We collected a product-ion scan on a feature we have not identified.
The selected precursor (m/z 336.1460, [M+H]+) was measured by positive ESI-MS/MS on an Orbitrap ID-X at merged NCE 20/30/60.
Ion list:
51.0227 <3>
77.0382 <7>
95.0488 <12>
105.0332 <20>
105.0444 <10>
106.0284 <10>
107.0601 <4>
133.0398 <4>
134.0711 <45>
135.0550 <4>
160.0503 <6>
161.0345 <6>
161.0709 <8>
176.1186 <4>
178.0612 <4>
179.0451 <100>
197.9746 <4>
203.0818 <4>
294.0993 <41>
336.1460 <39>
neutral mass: 335.1382
fragments: 294.0993 C15H12N5O2+, 161.0345 C8H5N2O2+, 134.0711 C7H8N3+, 105.0444 C6H5N2+, 77.0382 C6H5+
formula: C18H17N5O2
smiles: CC(C)n1ncc2ccc(NC(=O)c3cc(-c4ccco4)[nH]n3)cc21
